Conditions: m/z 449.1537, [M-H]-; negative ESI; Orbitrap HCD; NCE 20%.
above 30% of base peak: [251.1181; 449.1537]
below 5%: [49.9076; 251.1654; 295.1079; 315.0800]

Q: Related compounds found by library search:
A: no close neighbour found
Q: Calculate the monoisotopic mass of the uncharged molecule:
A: 450.1613
Q: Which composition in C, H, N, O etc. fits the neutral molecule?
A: C25H26N2O4S
Q: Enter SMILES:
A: COc1ccc(CCS(=O)(=O)Nc2ccc3c(c2)N(C(=O)c2ccccc2)CCC3)cc1
